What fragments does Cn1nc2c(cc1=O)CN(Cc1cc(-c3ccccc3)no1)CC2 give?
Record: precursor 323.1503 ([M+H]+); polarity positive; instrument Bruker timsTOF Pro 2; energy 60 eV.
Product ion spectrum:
INTERMEDIATE: 107.061, 109.076, 122.072, 134.061, 137.071, 148.051
DOMINANT: 80.050, 94.065, 104.050, 121.077, 123.092, 149.071, 150.069, 163.074, 164.082, 178.098
